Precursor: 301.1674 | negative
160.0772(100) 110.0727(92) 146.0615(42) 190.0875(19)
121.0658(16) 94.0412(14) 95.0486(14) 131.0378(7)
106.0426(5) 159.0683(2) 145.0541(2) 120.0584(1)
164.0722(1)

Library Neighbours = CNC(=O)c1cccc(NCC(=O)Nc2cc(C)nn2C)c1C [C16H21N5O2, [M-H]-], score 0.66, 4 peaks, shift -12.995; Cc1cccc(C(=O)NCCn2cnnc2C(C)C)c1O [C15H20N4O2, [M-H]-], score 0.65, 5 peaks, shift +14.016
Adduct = [M-H]-
Formula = C16H22N4O2
Fragments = 190.0875 C11H12NO2-; 160.0772 C10H10NO-; 146.0615 C9H8NO-; 121.0658 C8H9O-; 110.0727 C5H8N3-; 106.0426 C5H4N3-; 95.0486 C6H7O-; 94.0412 C4H4N3-
Smiles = CC(C)c1nncn1CCNC(=O)c1ccc(O)c(CC)c1
Instrument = Bruker timsTOF Pro 2
Collision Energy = 40 eV
Ccs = 182.7
